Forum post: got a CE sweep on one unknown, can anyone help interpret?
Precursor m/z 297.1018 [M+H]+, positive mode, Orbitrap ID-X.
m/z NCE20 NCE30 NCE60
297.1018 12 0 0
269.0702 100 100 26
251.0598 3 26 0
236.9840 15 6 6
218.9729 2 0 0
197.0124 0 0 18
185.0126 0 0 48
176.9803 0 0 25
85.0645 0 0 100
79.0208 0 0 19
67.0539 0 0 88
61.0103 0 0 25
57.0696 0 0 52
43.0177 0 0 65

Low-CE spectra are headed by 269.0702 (C10H13N4O3S+); high-CE spectra are headed by 85.0645 (C5H9O+).
FORMULA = C12H16N4O3S
SMILES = CCOC(=O)c1ncn2nc(NCC3CCCO3)sc12
